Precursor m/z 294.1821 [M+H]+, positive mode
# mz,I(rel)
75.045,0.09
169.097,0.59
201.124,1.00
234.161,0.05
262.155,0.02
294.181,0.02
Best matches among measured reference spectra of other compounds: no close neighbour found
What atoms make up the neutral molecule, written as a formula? C15H23N3O3
Putative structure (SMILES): COC(OC)C(=O)N1CCN(CCc2ccncc2)CC1
Instrument: Bruker timsTOF Pro 2
CE: 20 eV
